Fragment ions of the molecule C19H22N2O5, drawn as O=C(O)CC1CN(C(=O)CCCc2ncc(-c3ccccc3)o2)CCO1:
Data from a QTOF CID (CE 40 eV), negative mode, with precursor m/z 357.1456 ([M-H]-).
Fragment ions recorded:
m/z       rel_int
===================
158.0616  1000
230.0830  525
186.0923  186
144.0672  103
157.0530  102
103.0552  65
130.0650  34
CCS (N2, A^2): 185.4
